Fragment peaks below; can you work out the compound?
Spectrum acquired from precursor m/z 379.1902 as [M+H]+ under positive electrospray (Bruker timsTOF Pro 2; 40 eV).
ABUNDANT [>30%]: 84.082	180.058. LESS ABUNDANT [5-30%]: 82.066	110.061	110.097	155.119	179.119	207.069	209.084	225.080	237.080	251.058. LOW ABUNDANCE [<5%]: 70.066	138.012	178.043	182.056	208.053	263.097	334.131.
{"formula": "C19H27ClN4O2", "smiles": "c1ccc(Cl)c(N2CCCC(NC3CCN(C(=O)NCC)CC3)C2=O)c1"}
